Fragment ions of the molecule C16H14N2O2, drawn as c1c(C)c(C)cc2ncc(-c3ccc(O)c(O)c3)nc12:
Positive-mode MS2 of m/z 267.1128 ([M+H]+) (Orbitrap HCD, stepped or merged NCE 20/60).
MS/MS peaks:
- ion at 65.0385, 3
- ion at 103.0542, 13
- ion at 105.0698, 3
- ion at 130.0651, 11
- ion at 157.0760, 31
- ion at 175.0867, 6
- ion at 196.0996, 14
- ion at 206.0841, 5
- ion at 209.1077, 3
- ion at 211.1232, 20
- ion at 221.1077, 14
- ion at 240.1022, 2
- ion at 249.1025, 3
- ion at 267.1128, 100
